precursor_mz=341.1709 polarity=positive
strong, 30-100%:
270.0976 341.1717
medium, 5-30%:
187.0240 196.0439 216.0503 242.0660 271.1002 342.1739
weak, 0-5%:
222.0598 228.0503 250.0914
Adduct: [M+H]+
Neutral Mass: 340.1623
Formula: C15H19F3N6
Fragments: 270.0976 C11H11F3N5+; 242.0660 C9H7F3N5+; 216.0503 C7H5F3N5+
Neutral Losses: C4H9N (pyrrolidine) to 270.0976
Smiles: FC(F)(F)c1nc(N2CCCC2CN2CCCC2)c2nc[nH]c2n1
Instrument: Bruker timsTOF Pro 2
Collision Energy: 20/40/60 eV combined
Ccs: 169.5
